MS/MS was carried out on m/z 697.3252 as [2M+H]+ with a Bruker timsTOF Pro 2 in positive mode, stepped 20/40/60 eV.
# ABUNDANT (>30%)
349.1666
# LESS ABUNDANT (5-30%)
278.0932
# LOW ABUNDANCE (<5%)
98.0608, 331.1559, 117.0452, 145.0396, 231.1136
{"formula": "C20H20N4O2", "rdbe": "13", "smiles": "Cc1nc(C(=O)Nc2cccc(C(=O)N3CCCC3)c2C)ccc1C#N", "name": "5-cyano-6-methyl-N-[2-methyl-3-(pyrrolidine-1-carbonyl)phenyl]pyridine-2-carboxamide"}
